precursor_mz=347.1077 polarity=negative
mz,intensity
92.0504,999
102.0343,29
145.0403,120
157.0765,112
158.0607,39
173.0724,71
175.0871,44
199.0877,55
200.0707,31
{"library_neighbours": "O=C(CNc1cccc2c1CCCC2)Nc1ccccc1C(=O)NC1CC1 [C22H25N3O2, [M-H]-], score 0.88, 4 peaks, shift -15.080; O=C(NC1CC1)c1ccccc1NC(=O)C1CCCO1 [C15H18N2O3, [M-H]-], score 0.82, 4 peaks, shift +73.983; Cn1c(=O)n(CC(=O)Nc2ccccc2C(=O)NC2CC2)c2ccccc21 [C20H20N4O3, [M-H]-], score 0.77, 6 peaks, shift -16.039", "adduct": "[M-H]-", "neutral_mass": "348.1144", "candidate_formulas": "C17H20N2O4S (+1.7 ppm), C12H18ClF5N4 (+2.8 ppm), C12H26FO6PS (-6.3 ppm), C19H18F2O4 (-6.7 ppm), C10H21FN2O10 (-8.8 ppm); 92 CHNOPSFCl formulas within 10 ppm", "formula": "C17H20N2O4S", "fragments": "157.0765 C10H9N2-; 145.0403 C8H5N2O-; 92.0504 C6H6N-", "smiles": "O=C(CC1(C(=O)O)CCSC1)Nc1ccccc1C(=O)NC1CC1", "instrument": "Bruker timsTOF Pro 2", "collision_energy": "60 eV", "ccs": "255.0"}
